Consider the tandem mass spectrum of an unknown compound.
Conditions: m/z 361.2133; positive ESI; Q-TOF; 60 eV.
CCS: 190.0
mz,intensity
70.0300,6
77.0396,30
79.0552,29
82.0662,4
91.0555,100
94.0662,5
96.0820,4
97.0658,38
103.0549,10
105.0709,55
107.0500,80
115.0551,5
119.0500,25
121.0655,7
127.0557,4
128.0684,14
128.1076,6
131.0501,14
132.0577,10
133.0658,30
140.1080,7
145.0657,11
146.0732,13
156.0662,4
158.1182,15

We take [M+H]+, so the intact neutral weighs 361.2133 - 1.0073 = 360.2060 Da.
Only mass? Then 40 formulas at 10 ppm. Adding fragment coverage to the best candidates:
C13H28N8O2S +1.2 ppm, 92%
C20H28N2O4 +3.1 ppm, 96%
C18H25FN6O -3.8 ppm, 96%
C13H25FN8O3 +7.4 ppm, 93%
Result: C20H28N2O4 (+3.1 ppm, RDBE 8). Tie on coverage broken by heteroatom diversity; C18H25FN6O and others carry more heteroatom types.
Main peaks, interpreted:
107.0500 C7H7O+, loss of C13H22N2O3
105.0709 C8H9+, loss of C12H20N2O4
97.0658 C6H9O+, loss of C14H20N2O3
91.0555 C7H7+, loss of C13H22N2O4; benzyl/tropylium
77.0396 C6H5+, loss of C14H24N2O4; phenyl
These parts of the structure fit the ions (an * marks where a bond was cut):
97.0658 *CC1(*)CCOCC1
91.0555 *Cc1ccccc1*
77.0396 *c1ccccc1*
The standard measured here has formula C20H28N2O4 and structure O=C(NCc1ccccc1OCC1CC1)N1CCOC2(CCOCC2)C1.
